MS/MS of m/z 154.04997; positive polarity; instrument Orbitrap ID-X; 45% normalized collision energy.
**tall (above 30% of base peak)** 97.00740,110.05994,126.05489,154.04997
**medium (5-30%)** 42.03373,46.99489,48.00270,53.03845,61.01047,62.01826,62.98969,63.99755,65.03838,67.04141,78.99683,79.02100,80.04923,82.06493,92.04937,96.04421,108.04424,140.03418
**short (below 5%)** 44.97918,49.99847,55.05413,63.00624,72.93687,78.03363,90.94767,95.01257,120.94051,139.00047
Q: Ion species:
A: [M+H]+
Q: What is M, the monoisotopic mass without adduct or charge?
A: 153.0426
Q: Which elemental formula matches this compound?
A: C7H7NO3
Q: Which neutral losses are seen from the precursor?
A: CO (carbon monoxide) to 126.05489; CO2 (carbon dioxide) to 110.05994; CH2O2 (formic acid (or H2O + CO)) to 108.04424
Q: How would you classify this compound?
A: Organoheterocyclic compounds > Pyridines and derivatives > Pyridinecarboxylic acids and derivatives
Q: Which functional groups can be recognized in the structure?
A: carboxylic acid, pyridine
Q: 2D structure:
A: Cn1cc(C(=O)O)ccc1=O
Q: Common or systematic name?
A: 1-methyl-6-oxo-1,6-dihydropyridine-3-carboxylic acid
